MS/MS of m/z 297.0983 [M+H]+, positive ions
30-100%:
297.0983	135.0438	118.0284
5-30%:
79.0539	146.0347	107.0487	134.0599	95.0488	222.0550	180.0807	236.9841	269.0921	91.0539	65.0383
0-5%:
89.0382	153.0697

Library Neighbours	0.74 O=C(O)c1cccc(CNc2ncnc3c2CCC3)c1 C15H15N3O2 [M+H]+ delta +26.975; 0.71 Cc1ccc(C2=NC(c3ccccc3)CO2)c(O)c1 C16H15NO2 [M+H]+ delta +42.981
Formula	C15H12N4O3
Fragments	146.0347 C7H4N3O+, 135.0438 C8H7O2+, 79.0539 C6H7+
Diagnostic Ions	91.0539 = benzyl/tropylium
Smiles	O=C(O)c1cccc(CNC(=O)c2ccc3n[nH]nc3c2)c1
Instrument	Orbitrap ID-X
Collision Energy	stepped or merged NCE 20/30/60
